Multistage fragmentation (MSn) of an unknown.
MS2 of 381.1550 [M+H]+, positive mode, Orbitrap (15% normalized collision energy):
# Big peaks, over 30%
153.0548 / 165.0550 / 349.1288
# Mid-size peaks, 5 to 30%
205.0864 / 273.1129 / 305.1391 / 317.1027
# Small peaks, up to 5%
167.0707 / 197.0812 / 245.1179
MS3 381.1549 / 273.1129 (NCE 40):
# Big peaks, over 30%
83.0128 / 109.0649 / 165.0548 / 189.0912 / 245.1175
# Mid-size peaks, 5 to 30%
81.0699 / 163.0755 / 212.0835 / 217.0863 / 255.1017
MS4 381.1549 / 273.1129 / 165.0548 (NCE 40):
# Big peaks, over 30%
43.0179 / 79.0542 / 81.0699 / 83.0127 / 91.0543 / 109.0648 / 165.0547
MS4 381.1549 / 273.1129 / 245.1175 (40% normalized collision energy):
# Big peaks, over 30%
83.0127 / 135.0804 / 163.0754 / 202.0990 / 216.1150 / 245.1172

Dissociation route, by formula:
C19H25O8+, minus C3H8O4 gives C16H17O4+, minus C7H8O gives C9H9O3+
C19H25O8+, minus C3H8O4 gives C16H17O4+, minus CO gives C15H17O3+
Give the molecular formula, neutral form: C19H24O8
Candidate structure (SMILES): COC(=O)c1c(C)cc(OC2=C(C)C(=O)C(O)C(C)(OC)C2O)c(C)c1O
Compound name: methyl 4-(4,6-dihydroxy-5-methoxy-2,5-dimethyl-3-oxocyclohexen-1-yl)oxy-2-hydroxy-3,6-dimethylbenzoate
